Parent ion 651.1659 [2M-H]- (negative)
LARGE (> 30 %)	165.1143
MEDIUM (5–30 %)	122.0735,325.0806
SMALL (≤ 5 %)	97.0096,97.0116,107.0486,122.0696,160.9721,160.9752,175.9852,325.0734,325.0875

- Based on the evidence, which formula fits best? C13H18N4O2S2
- Note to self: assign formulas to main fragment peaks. 165.1143 C8H13N4-; 122.0735 C6H8N3-; 97.0116 C5H5S-
- RDB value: 7
- Substructures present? tertiary amine, sulfonamide, piperazine, thiophene, imidazole
- Give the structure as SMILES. Cc1ccc(S(=O)(=O)N2CCN(C)C(c3ncc[nH]3)C2)s1
- MS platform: Bruker timsTOF Pro 2
- Which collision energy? 60 eV
- CCS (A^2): 222.0
